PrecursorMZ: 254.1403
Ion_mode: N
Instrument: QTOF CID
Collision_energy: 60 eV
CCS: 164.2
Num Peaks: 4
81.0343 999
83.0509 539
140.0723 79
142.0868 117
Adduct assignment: [M-H]-. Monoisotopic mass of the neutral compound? 255.1471. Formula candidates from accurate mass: C13H21NO4 (+2.0 ppm), C10H22FNO5 (-2.4 ppm), C14H17N5 (-3.2 ppm), C11H18FN5O (-7.7 ppm); 8 CHNOPSFCl formulas within 10 ppm. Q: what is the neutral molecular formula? C13H21NO4. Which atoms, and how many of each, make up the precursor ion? C13H20NO4-. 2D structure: C(=O)(N1CCC(CC(=O)O)CC1)C1(O)CCCC1.
